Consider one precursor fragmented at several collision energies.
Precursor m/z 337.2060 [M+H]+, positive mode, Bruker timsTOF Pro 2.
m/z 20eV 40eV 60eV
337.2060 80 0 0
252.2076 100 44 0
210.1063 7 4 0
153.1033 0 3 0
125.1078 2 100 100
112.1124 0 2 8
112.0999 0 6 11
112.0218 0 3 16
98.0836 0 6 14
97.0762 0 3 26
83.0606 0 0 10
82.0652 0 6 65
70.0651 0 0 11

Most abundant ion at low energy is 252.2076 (C14H26N3O+); at high energy it is 125.1078 (C7H13N2+).
{"fragments": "252.2076 C14H26N3O+, 125.1078 C7H13N2+, 112.0999 C6H12N2+, 112.0218 C5H6NS+, 98.0836 C5H10N2+, 97.0762 C5H9N2+, 82.0652 C5H8N+, 70.0651 C4H8N+", "formula": "C17H28N4OS", "smiles": "C1(C)CCCCN1C(=O)CN1CCN(C(C)c2nccs2)CC1", "name": "1-(2-methylpiperidin-1-yl)-2-{4-[1-(1,3-thiazol-2-yl)ethyl]piperazin-1-yl}ethan-1-one"}
